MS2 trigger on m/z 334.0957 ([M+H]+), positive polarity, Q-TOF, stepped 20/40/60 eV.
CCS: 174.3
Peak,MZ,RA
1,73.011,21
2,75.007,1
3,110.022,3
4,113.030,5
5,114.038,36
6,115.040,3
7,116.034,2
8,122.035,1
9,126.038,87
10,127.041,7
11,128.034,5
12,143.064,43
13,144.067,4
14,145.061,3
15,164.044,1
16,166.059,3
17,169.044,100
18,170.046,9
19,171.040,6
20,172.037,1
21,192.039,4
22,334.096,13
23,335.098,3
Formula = C12H14F3N5OS
Groups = urea; pyrazole; thiazole; trifluoromethyl
Smiles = Cc1cnc(CCNC(=O)Nc2cnn(CC(F)(F)F)c2)s1
